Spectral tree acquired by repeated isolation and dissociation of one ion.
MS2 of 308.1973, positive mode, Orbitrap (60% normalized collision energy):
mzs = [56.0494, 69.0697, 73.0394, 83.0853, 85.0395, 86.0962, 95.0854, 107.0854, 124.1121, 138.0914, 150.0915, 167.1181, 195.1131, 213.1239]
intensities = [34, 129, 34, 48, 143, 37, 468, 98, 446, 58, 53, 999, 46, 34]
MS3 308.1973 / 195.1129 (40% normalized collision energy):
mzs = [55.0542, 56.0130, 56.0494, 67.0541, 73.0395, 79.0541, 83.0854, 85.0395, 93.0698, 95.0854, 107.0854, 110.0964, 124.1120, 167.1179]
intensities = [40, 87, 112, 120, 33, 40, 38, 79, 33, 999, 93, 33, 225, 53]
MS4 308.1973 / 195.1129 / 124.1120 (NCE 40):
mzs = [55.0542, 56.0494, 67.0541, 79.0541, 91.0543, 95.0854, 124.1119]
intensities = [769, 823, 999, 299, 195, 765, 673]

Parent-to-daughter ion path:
C16H26N3O3+, minus C6H11NO gives C10H15N2O2+, minus C2HNO2 gives C8H14N+
Adduct: [M+H]+
Formula: C16H25N3O3
Class: Organic acids and derivatives > Carboxylic acids and derivatives > Amino acids, peptides, and analogues
Smiles: C1CCC(NC(=O)CN2C(=O)NC3(CCCCC3C)C2=O)C1
